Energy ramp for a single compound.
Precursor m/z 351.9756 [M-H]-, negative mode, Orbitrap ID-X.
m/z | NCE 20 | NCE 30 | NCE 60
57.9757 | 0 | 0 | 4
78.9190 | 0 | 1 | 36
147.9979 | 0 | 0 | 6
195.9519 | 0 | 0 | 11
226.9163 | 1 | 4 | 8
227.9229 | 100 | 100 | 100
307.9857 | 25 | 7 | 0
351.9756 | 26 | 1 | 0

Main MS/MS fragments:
307.9857 C12H11BrN3S-, 227.9229 C6H3BrN3S-, 195.9519 C6H3BrN3-, 78.9190 Br-
What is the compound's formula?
C13H12BrN3O2S
Structure, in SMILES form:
O=C1OC(CSc2nc3ncc(Br)cc3[nH]2)CC12CC2
